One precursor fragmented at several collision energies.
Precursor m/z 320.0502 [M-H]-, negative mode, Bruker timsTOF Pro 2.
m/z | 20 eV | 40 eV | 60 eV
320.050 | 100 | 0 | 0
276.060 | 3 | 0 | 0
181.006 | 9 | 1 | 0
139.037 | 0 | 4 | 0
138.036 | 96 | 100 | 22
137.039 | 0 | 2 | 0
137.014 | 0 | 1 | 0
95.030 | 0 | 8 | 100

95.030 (C6H4F-) becomes the base peak at high energy, while 320.050 (C16H12ClFNO3-) holds that role at low energy.
FRAGMENTS	138.036 C7H5FNO-, 95.030 C6H4F-
FORMULA	C16H13ClFNO3
SMILES	O=C(O)CC(NC(=O)c1ccc(F)cc1)c1cccc(Cl)c1
